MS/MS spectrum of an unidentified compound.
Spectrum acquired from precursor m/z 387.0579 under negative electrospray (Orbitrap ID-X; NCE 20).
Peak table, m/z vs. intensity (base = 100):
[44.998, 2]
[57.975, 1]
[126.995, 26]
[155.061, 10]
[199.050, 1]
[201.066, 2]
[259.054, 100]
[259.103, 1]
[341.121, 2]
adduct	[M-H]-
neutral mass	388.0648
precursor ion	C19H16ClN2O3S-
fragments	155.061 C10H7N2-; 126.995 C6H4ClO-
formula	C19H17ClN2O3S
rdbe	12
groups	thioether; benzene ring; pyrimidine; aryl chloride
name	5-benzyl-2-{[2-(4-chlorophenoxy)ethyl]sulfanyl}-6-hydroxy-4(3H)-pyrimidinone
smiles	O=c1[nH]c(SCCOc2ccc(Cl)cc2)nc(O)c1Cc1ccccc1
